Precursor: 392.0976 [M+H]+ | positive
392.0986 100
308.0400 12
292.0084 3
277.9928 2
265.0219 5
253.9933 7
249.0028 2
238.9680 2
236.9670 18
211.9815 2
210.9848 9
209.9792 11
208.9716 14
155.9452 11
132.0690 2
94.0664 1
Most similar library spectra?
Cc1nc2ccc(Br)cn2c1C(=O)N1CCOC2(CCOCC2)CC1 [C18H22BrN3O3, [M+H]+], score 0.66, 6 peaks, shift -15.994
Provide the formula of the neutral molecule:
C18H22BrN3O2
SMILES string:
Cc1nc2ccc(Br)cn2c1C(=O)NC1C2CCCOC2C1(C)C
Instrument:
Bruker timsTOF Pro 2
Energy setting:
20/40/60 eV combined
CCS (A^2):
185.8
